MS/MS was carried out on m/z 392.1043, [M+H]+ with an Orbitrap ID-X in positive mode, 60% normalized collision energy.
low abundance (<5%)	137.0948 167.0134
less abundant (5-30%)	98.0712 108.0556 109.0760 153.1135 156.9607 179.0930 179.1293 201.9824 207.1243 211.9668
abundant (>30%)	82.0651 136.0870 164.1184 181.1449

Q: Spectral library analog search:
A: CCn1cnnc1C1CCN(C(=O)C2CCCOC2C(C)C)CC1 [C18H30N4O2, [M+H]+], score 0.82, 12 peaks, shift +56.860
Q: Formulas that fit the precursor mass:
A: C15H28Cl2FNOS2 (-0.8 ppm), C15H19ClF5NO3 (-0.9 ppm), C18H19Cl2N5O (+0.9 ppm), C18H15F2N3O5 (-2.4 ppm), C14H27Cl2NO5S (-4.3 ppm); 83 CHNOPSFCl formulas within 5 ppm
Q: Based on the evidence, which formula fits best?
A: C18H19Cl2N5O
Q: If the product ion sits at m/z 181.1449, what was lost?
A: C9H3Cl2NO
Q: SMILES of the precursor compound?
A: CCn1cnnc1C1CCN(C(=O)c2cc3c(Cl)c(Cl)ccc3[nH]2)CC1
